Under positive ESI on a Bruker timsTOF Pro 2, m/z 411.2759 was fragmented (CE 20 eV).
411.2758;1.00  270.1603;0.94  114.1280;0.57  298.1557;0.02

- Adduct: [M+H]+
- Which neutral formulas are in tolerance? C15H36FN8O2P (+0.8 ppm), C24H34N4O2 (+1.1 ppm), C14H32F2N10O2 (+2.1 ppm); 44 CHNOPSFCl formulas within 10 ppm
- Molecular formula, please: C24H34N4O2
- Which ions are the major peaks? 270.1603 C16H20N3O+; 114.1280 C7H16N+
- Best-matching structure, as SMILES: CCCC(NC(C)C)C(=O)N1CCC(c2nccc(-c3ccccc3OC)n2)CC1
- Name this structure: 1-{4-[4-(2-methoxyphenyl)pyrimidin-2-yl]piperidin-1-yl}-2-[(propan-2-yl)amino]pentan-1-one
